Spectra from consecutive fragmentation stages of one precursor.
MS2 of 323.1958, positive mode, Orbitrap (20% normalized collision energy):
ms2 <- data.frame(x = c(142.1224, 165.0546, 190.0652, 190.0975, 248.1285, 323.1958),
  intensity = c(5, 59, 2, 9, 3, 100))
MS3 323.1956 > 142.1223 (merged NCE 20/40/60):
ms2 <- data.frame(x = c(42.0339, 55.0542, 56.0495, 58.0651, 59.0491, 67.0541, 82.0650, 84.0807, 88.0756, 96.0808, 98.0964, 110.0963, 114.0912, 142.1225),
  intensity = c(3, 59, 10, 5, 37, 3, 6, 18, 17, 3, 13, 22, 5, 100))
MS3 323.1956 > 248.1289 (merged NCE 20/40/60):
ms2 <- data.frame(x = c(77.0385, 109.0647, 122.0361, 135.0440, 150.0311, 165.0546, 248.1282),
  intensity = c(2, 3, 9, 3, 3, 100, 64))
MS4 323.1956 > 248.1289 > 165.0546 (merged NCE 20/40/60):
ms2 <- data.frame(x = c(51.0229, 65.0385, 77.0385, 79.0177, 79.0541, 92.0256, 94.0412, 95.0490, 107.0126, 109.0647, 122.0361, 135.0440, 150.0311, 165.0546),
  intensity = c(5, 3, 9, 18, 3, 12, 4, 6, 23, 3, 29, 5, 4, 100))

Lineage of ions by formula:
C17H27N2O4+ -(C9H11NO3)-> C8H16NO+
C17H27N2O4+ -(C3H9NO)-> C14H18NO3+ -(C5H9N)-> C9H9O3+
adduct: [M+H]+
formula: C17H26N2O4
smiles: COCCN1CCC(NC(=O)c2ccc(OC)cc2OC)CC1
